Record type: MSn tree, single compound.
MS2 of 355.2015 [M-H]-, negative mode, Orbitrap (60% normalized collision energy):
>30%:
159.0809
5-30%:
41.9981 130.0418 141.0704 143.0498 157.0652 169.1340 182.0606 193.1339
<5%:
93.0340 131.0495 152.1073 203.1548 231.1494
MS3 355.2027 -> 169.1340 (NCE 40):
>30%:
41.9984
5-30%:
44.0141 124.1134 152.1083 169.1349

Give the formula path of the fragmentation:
C21H27N2O3- -(C12H10O2)-> C9H17N2O-
1. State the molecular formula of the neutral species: C21H28N2O3
2. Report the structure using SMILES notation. CC1(C)CCC(NC(=O)C2CC23CCOc2ccccc23)(C(N)=O)CC1
